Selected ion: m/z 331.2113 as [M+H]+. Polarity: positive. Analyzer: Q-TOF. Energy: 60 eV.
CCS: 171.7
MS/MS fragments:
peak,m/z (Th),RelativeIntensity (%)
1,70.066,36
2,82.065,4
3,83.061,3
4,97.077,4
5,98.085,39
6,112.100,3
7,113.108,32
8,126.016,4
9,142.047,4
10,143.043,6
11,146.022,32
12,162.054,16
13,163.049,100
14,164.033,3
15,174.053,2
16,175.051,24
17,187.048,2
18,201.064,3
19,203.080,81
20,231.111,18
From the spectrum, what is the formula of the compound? C16H25F3N4. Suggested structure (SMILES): CN1CCN(CCC(C)(C)Nc2ccc(C(F)(F)F)cn2)CC1.
